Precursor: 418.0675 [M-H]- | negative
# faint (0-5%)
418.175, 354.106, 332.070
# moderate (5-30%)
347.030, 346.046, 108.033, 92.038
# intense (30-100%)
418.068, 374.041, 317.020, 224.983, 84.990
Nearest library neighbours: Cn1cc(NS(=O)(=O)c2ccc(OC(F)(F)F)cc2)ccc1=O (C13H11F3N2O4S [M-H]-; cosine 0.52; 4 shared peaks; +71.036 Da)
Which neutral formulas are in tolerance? C17H18ClN7S2 (-1.4 ppm), C14H27ClNO5PS2 (-2.2 ppm), C16H16F3N3O5S (-3.6 ppm); 121 CHNOPSFCl formulas within 5 ppm
What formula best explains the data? C16H16F3N3O5S
Give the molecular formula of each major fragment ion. 374.041 C14H11F3N3O4S-, 224.983 C7H4F3O3S-, 92.038 C5H4N2-, 84.990 CF3O-
Enter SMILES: CC(O)CNC(=O)c1ncc(S(=O)(=O)c2ccc(OC(F)(F)F)cc2)cc1N
Which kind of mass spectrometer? Orbitrap ID-X
Collision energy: merged NCE 20/30/60
